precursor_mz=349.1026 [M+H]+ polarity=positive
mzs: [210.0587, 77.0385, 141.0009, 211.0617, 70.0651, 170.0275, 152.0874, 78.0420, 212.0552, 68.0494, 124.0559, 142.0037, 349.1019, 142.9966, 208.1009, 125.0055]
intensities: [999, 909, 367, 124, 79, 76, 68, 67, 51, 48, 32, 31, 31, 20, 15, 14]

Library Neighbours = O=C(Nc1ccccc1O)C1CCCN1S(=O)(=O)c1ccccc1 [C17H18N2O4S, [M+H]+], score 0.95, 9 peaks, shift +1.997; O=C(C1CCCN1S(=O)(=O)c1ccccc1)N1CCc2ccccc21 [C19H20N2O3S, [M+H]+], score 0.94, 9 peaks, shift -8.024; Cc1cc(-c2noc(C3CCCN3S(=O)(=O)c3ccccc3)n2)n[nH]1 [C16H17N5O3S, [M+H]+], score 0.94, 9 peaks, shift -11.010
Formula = C17H17FN2O3S
Fragments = 210.0587 C10H12NO2S+, 170.0275 C7H8NO2S+, 141.0009 C6H5O2S+, 124.0559 C7H7FN+, 77.0385 C6H5+, 70.0651 C4H8N+, 68.0494 C4H6N+
Diagnostic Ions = 77.0385 = phenyl
Smiles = C=CCN(CC(=O)Nc1cccc(F)c1)S(=O)(=O)c1ccccc1
Instrument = Bruker timsTOF Pro 2
Collision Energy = stepped 20/40/60 eV
Ccs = 178.2
